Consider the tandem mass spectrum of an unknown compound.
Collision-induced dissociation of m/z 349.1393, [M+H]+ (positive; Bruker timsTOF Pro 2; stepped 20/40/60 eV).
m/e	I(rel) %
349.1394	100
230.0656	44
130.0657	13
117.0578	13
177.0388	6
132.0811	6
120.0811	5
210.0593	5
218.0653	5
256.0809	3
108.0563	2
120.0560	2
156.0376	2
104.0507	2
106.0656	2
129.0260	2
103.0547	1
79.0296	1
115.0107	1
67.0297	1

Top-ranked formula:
C16H15F3N6
Enter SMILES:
Cc1cc(N2CCC(c3ccncc3)C2)n2nc(C(F)(F)F)nc2n1
